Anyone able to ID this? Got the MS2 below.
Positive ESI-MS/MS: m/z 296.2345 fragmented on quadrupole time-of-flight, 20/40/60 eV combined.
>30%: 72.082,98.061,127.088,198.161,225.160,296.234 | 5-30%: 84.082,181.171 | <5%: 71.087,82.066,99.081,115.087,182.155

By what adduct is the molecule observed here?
[M+H]+
What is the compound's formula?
C16H29N3O2
Moieties:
amide; urea; piperidine; pyrrolidine
Output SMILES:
CCC(CC)C(=O)N1CCC(NC(=O)N2CCCC2)CC1
